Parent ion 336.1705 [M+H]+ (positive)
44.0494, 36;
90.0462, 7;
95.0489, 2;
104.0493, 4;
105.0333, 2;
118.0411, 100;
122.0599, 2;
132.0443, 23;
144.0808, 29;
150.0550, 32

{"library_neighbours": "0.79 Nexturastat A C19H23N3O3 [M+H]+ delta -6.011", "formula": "C20H21N3O2", "smiles": "c1cc(Cn2c3c(c4ccccc42)CN(C)CC3)ccc1C(=O)NO", "name": "Tubastatin A", "instrument": "Orbitrap ID-X", "collision_energy": "60% (normalized)"}
